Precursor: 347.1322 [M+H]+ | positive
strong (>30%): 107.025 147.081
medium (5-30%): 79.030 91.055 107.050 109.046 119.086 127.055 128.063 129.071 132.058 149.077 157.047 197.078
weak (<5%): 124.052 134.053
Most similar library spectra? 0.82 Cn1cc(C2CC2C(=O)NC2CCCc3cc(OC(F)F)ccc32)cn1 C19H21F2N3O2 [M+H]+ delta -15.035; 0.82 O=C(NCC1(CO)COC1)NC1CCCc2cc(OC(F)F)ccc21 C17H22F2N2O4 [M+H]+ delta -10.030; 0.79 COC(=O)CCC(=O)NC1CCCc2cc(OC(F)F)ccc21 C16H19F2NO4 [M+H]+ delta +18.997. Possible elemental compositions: C17H16F2N4O2 (+2.3 ppm), C10H24FN4O4PS (+2.7 ppm), C14H29Cl2O3P (+5.2 ppm), C14H22F4O3S (+6.8 ppm); 79 CHNOPSFCl formulas within 10 ppm. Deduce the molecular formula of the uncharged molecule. C17H16F2N4O2. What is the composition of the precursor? C17H17F2N4O2+. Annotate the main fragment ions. 197.078 C11H11F2O+, 157.047 C8H7F2O+. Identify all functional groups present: benzene ring, pyrimidine. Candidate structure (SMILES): Cc1noc2ncnc(NC3CCCc4cc(OC(F)F)ccc43)c12. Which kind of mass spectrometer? Bruker timsTOF Pro 2. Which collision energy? 60 eV. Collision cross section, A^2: 183.1.
